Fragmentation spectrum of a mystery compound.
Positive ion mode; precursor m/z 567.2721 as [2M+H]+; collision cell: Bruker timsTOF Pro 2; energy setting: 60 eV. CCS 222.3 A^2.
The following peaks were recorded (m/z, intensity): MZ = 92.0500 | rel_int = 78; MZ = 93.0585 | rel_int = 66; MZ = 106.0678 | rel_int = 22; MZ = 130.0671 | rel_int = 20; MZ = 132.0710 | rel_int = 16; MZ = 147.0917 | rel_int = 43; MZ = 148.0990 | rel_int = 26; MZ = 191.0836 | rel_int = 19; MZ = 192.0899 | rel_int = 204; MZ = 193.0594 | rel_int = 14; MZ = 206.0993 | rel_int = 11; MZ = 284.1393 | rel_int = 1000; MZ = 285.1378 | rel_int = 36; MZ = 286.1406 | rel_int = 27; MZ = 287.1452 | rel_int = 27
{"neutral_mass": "283.1321", "precursor_ion": "C32H35N6O4+", "formula": "C16H17N3O2", "rdbe": "10", "smiles": "Cc1ccc(NCc2cccnc2)cc1N1CCOC1=O"}
